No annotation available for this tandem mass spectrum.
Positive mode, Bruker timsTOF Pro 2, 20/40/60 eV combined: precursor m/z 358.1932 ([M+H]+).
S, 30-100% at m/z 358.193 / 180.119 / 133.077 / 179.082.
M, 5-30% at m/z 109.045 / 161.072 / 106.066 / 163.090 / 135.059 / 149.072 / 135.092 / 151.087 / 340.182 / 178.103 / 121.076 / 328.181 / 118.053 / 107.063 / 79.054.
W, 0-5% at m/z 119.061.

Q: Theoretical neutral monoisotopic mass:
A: 357.1853
Q: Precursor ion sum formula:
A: C20H25FN3O2+
Q: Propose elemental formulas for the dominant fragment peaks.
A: 180.119 C11H15FN+; 179.082 C9H11N2O2+; 135.059 C9H8F+; 109.045 C7H6F+; 106.066 C7H8N+
Q: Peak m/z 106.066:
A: C7H8N+
Q: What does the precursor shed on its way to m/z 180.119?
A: C9H10N2O2
Q: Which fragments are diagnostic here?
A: 109.045 = fluorobenzyl
Q: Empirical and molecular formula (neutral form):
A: C20H24FN3O2
Q: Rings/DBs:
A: 10
Q: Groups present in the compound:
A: amide; benzene ring; pyrrolidine; pyrazole; aryl fluoride
Q: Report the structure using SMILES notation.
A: O=C(c1c[nH]nc1C1CCOCC1)N1CCC(Cc2ccc(F)cc2)C1
